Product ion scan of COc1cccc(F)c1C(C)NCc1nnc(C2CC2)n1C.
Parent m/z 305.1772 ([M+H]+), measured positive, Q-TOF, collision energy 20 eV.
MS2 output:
INTENSE at m/z 153.0718 [C9H10FO+]	153.1143.
MODERATE at m/z 124.0878	136.0881	305.1772 [C16H22FN4O+].
Ion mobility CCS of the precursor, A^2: 168.7
